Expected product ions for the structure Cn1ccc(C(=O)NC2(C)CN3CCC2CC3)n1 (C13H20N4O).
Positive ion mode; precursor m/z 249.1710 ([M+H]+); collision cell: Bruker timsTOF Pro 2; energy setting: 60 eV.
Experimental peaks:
medium, 5-30%:
108.0808 [C7H10N+] 108.0555 [C5H6N3+] 96.0809 [C6H10N+] 94.0653 [C6H8N+] 82.0649 [C5H8N+] 81.0576 [C5H7N+] 80.0496 [C5H6N+]
tall, above 30% of base peak:
109.0399 [C5H5N2O+]
